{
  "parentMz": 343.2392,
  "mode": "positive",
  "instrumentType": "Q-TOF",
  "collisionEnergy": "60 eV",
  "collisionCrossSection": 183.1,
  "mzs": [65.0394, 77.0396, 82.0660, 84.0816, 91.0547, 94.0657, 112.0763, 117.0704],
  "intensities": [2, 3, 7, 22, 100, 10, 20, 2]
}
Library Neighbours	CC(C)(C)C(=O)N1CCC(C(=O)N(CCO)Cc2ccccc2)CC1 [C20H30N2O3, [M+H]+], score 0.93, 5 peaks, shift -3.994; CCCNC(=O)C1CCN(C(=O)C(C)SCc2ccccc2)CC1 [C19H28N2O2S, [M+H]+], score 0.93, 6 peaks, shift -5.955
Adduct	[M+H]+
Formula	C21H30N2O2
Fragments	112.0763 C6H10NO+; 91.0547 C7H7+; 84.0816 C5H10N+
Smiles	C=C(C)CN(Cc1ccccc1)C(=O)C1CCN(C(=O)C(C)C)CC1
